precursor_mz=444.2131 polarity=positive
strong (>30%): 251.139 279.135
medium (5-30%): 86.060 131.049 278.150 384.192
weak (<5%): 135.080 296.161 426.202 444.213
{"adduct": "[M+H]+", "neutral_mass": "443.2056", "formula": "C23H29N3O6", "precursor_ion": "C23H30N3O6+", "smiles": "Cc1cc(C(C(=O)N2CC(O)CC2C(=O)NC(CC(=O)O)c2ccccc2)C(C)C)on1", "name": "VHL Ligand 8", "instrument": "Orbitrap ID-X", "collision_energy": "15% (normalized)"}
